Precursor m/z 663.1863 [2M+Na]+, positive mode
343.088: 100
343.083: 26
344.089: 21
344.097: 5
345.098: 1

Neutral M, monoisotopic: 320.0972
Provide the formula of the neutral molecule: C16H14F2N2O3
Which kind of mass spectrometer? Bruker timsTOF Pro 2
CE: 20 eV
CCS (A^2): 242.0
